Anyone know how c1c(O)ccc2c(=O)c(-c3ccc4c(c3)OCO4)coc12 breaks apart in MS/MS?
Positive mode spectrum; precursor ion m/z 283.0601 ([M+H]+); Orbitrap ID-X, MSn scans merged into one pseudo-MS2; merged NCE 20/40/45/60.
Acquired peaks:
63.0228:3 68.9970:3 89.0384:19 115.0541:19 139.0541:4 141.0698:14 155.0490:4 168.0570:3 169.0648:13 183.0440:7 196.0518:8 197.0596:32 225.0547:96 253.0495:75 283.0603:100
